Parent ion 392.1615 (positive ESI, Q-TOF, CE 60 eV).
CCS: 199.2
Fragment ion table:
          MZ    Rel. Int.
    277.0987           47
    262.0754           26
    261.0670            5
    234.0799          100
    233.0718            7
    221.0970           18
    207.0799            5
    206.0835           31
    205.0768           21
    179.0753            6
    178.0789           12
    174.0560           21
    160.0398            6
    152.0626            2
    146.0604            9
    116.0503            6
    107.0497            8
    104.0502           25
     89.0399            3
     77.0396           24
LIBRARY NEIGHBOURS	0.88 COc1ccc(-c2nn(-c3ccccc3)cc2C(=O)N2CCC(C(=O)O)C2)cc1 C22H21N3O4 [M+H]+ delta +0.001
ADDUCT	[M+H]+
FORMULA	C22H21N3O4
FRAGMENTS	277.0987 C17H13N2O2+, 262.0754 C16H10N2O2+, 205.0768 C14H9N2+, 107.0497 C7H7O+, 77.0396 C6H5+
RDBE	14
SMILES	COc1cccc(-c2nn(-c3ccccc3)cc2C(=O)N2CCC(C(=O)O)C2)c1
NAME	1-[3-(3-methoxyphenyl)-1-phenyl-1H-pyrazole-4-carbonyl]pyrrolidine-3-carboxylic acid
